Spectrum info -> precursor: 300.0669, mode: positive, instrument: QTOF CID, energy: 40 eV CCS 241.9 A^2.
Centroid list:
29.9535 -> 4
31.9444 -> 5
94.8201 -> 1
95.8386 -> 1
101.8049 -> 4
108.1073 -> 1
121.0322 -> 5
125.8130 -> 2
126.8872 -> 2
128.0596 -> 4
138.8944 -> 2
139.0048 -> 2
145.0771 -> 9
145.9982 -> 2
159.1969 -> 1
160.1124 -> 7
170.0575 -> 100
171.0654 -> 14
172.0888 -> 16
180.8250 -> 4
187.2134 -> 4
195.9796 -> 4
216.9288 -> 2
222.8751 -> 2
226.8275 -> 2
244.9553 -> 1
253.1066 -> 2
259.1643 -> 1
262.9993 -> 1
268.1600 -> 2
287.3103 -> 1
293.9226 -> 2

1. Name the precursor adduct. [M+Na]+
2. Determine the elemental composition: C14H15NO3S
3. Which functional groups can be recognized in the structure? amide; benzene ring; furan
4. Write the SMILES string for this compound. Cc1ccc(NC(=O)CS(=O)c2ccoc2C)cc1
